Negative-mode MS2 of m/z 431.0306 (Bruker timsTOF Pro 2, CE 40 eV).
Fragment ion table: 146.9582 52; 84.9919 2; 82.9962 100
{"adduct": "[M-H]-", "candidate_formulas": "C19H22Cl2O3S2 (-2.0 ppm), C16H16ClF2N4O2PS (-2.2 ppm), C20H17ClN2O3S2 (+2.2 ppm), C23H11Cl2FN4 (+7.9 ppm), C16H19Cl2N4O2PS (+8.2 ppm); 366 CHNOPSFCl formulas within 10 ppm", "formula": "C20H17ClN2O3S2", "fragments": "146.9582 C4H3O2S2-; 82.9962 C4H3S-", "groups": "amide; sulfonamide; benzene ring; thiophene; aryl chloride", "smiles": "O=C(Nc1ccccc1Cl)C1Cc2ccccc2CN1S(=O)(=O)c1cccs1"}
